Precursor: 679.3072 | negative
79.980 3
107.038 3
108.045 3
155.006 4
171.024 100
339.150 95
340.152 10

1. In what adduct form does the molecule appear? [2M-H]-
2. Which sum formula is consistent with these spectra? C15H24N4O3S
3. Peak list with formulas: 339.150 C15H23N4O3S-, 171.024 C6H7N2O2S-
4. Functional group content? amide; tertiary amine; sulfonamide; pyridine; pyrrolidine
5. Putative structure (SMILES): CCCN1CCCC1CNC(=O)c1cc(S(N)(=O)=O)cnc1C
6. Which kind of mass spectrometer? Bruker timsTOF Pro 2
7. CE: 60 eV
8. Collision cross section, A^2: 251.4
